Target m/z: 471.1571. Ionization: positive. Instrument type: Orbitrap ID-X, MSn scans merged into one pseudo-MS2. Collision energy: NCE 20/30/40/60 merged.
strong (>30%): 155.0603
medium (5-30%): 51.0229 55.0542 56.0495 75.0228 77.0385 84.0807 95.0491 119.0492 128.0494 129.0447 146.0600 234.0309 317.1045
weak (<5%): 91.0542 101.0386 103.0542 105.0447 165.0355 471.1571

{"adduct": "[M+H]+", "neutral_mass": "470.1501", "precursor_ion": "C23H22F3N6S+", "fragments": "56.0495 C3H6N+; 55.0542 C4H7+; 51.0229 C4H3+", "formula": "C23H21F3N6S", "rdbe": "15", "class": "Organoheterocyclic compounds > Thienopyrimidines", "groups": "tertiary amine; nitrile; benzene ring; indole; piperidine; thiophene; pyrimidine", "smiles": "N1(Cc2ccc3[nH]c(C#N)cc3c2)CCC(Nc2ncnc3sc(CC(F)(F)F)cc23)CC1"}
